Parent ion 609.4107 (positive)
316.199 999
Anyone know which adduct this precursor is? [2M+Na]+
Which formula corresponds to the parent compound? C16H27N3O2
Sum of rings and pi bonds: 5
Which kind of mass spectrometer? Bruker timsTOF Pro 2
Energy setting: 20/40/60 eV combined
CCS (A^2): 252.0
